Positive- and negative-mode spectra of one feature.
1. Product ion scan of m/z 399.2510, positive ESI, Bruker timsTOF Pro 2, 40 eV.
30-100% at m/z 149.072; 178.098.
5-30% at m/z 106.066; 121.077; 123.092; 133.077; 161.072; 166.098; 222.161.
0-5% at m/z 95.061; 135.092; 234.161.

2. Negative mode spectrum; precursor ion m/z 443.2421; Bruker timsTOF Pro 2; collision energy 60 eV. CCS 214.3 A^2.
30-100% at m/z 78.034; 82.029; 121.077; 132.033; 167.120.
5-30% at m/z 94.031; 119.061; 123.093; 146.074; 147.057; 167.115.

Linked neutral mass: 398.2437 from 399.2510 as [M+H]+; 398.2439 from 443.2421 as [M+HCOO]-
{"formula": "C21H30N6O2", "fragments": "from the [M+HCOO]- precursor, 167.120 C9H15N2O-, 146.074 C8H8N3-, 121.077 C7H9N2-, 82.029 C4H4NO-, 78.034 C5H4N-", "smiles": "C(C)(C)(C)N1C(=O)CC(CNC(=O)NC(C)c2cccnc2)C1c1cnn(C)c1"}
